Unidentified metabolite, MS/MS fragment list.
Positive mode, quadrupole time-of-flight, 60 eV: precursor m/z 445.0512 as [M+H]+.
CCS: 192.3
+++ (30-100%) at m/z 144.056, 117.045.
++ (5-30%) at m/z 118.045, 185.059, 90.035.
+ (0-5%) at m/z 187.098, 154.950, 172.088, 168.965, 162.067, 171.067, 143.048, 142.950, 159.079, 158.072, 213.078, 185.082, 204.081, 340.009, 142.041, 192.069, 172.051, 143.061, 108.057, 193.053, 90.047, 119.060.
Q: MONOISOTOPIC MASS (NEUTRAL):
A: 444.0433
Q: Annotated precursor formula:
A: C19H18BrN4O4+
Q: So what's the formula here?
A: C19H17BrN4O4
Q: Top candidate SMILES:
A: COC(=O)C(CNC(=O)c1cccc(-n2cccn2)n1)Oc1ccc(Br)cc1
